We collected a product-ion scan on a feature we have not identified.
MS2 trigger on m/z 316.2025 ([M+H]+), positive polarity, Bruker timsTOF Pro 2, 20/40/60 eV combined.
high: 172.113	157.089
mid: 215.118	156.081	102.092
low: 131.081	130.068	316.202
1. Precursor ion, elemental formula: C18H26N3O2+
2. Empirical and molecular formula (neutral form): C18H25N3O2
3. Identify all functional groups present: urea, benzene ring, indole
4. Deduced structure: Cc1ccc2c(CCNC(=O)NC3CCOCC3)cn(C)c2c1
